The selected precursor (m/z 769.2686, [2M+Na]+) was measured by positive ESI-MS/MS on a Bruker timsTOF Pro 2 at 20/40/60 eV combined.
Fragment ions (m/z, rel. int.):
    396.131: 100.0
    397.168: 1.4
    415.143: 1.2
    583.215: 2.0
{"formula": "C20H18F3N3O", "precursor_ion": "C40H36F6N6NaO2+"}
